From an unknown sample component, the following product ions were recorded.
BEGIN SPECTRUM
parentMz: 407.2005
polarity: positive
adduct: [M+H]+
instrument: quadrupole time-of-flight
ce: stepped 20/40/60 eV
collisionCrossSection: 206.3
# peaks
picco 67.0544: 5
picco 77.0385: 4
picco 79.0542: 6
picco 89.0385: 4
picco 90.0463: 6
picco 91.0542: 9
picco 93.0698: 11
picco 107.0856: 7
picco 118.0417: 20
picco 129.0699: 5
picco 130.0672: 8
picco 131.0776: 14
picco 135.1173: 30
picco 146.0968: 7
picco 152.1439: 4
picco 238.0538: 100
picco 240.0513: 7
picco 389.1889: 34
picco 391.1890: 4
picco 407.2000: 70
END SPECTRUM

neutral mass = 406.1926
precursor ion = C21H31N2O4S+
formula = C21H30N2O4S
smiles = Cc1ccc(S(=O)(=O)NC2CC2)cc1C(=O)NCC1CCC2(CCCCC2)O1
name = 5-(cyclopropylsulfamoyl)-2-methyl-N-({1-oxaspiro[4.5]decan-2-yl}methyl)benzamide
